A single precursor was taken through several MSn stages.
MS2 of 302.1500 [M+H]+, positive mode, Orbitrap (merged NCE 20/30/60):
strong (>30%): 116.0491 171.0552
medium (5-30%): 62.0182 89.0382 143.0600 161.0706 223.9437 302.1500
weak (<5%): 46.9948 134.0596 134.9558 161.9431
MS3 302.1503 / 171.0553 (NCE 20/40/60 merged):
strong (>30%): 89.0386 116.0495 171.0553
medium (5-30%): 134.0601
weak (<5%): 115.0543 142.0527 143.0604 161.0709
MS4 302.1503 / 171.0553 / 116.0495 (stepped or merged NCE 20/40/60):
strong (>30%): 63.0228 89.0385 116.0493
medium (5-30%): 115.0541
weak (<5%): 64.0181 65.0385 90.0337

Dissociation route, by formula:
C16H20N3O3+, minus C6H13NO2 gives C10H7N2O+, minus C2HNO gives C8H6N+
1. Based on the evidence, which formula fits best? C16H19N3O3
2. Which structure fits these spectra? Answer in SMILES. CC1COC(CO)CN1C(=O)c1ccc(-c2cn[nH]c2)cc1
